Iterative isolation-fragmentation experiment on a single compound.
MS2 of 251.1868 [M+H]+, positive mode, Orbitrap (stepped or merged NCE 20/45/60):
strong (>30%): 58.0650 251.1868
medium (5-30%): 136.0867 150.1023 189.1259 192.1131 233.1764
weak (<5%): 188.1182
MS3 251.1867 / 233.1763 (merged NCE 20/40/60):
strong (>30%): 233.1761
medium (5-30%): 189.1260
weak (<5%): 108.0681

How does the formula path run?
C13H23N4O+, minus H2O gives C13H21N4+
{"formula": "C13H22N4O", "smiles": "CCc1cc(N2CCC(O)(CN(C)C)C2)ncn1"}
